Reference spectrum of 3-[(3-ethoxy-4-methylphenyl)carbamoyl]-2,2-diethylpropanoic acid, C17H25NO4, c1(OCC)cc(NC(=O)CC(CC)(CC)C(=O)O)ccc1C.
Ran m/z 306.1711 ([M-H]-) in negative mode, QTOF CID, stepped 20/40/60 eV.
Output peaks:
111.082 17
121.054 39
122.061 14
137.060 14
148.041 77
150.093 59
155.072 47
233.143 2
259.122 14
262.182 42
288.161 43
306.171 100
Collision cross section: 181.2
